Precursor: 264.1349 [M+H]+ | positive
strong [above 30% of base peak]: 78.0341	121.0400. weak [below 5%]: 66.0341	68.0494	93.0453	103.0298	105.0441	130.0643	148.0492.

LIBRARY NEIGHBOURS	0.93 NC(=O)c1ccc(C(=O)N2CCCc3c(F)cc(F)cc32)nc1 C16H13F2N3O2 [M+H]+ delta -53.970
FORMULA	C13H17N3O3
RDBE	7
SMILES	c1cc(C(N)=O)cnc1C(=O)N1CCOC(CC)C1
INSTRUMENT	Bruker timsTOF Pro 2
COLLISION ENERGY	60 eV
CCS	164.7
